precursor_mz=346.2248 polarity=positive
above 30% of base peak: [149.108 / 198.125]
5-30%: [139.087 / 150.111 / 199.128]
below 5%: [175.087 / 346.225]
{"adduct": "[M+H]+", "neutral_mass": "345.2165", "formula": "C18H27N5O2", "smiles": "CNC(=O)CN1CCC(NC(=O)N(Cc2ccccn2)C2CC2)CC1", "instrument": "Bruker timsTOF Pro 2", "collision_energy": "20 eV", "ccs": "184.3"}
